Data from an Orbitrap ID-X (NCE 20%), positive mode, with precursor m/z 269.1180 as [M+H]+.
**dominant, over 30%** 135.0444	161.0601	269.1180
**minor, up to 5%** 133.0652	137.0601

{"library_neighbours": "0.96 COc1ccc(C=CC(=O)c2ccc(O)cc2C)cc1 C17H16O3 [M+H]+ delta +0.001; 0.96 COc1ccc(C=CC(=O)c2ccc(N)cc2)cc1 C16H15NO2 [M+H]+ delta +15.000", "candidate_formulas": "C10H16N6OS (+0.3 ppm), C17H16O3 (+2.9 ppm), C15H18F2S (+3.7 ppm); 11 CHNOPSFCl formulas within 5 ppm", "formula": "C17H16O3", "fragments": "161.0601 C10H9O2+; 135.0444 C8H7O2+", "class": "Phenylpropanoids and polyketides > Linear 1,3-diarylpropanoids > Chalcones and dihydrochalcones", "groups": "ketone, methoxy, benzene ring", "smiles": "COc1ccc(C=CC(=O)c2ccc(OC)cc2)cc1", "name": "4,4'-Dimethoxychalcone"}
